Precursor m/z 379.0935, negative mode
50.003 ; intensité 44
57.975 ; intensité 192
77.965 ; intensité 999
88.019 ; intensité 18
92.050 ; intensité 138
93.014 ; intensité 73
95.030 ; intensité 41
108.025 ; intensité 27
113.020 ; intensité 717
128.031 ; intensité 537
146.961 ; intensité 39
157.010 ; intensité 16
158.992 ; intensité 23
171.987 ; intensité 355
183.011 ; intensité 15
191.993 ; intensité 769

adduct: [M-H]-
neutral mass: 380.1006
candidate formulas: C18H18F2N2O3S (+0.4 ppm), C10H22F2N4O5S2 (+2.1 ppm), C12H21Cl2F3N4O2 (+3.7 ppm); 81 CHNOPSFCl formulas within 5 ppm
formula: C18H18F2N2O3S
fragments: 113.020 C6H3F2-; 95.030 C6H4F-; 93.014 C6H2F-; 92.050 C6H6N-; 77.965 NO2S-; 57.975 CNS-; 50.003 C3N-
smiles: O=C(Nc1ccccc1)C1CCN(S(=O)(=O)c2cccc(F)c2F)CC1
instrument: Orbitrap ID-X
collision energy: 60% (normalized)
